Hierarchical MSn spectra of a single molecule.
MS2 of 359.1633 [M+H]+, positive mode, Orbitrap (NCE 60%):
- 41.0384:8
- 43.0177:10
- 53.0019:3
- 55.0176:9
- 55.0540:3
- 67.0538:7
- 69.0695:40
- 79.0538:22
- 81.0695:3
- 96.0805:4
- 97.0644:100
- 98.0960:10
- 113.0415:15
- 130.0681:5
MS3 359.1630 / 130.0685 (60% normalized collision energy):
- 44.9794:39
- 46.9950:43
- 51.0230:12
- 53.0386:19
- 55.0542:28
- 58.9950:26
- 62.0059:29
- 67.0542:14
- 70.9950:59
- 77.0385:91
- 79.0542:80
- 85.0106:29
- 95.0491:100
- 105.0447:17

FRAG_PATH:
C16H27N2O5S+, minus C10H15NO5 gives C6H12NS+
Chemical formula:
C16H26N2O5S
Elucidated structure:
CC1(C)CC1C(=O)NC(=CCCCCSCC(N)C(=O)O)C(=O)O
Compound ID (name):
Cilastatin
